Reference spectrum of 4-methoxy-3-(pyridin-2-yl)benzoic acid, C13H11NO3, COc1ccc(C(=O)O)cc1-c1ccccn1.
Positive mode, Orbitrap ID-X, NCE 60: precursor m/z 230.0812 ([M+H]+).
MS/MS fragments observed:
117.0575=18
130.0654=8
142.0655=11
143.0733=20
168.0449=4
169.0527=7
170.0605=30
171.0683=9
187.0633=9
198.0555=21
214.0503=100
215.0583=17
